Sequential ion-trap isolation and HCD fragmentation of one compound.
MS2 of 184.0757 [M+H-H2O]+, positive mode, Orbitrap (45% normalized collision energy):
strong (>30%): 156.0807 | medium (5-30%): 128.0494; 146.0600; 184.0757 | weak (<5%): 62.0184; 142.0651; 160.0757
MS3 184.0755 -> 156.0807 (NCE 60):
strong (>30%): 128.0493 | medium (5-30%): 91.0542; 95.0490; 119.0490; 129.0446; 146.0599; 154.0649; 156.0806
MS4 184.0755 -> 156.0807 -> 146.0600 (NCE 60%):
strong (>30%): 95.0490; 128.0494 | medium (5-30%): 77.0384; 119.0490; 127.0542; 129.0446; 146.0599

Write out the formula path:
C12H10NO+ -(CO)-> C11H10N+
Proposed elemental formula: C12H11NO2. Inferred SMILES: O=C(O)CCc1ccc2ccccc2n1. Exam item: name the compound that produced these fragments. 2-quinolinepropanoic acid.
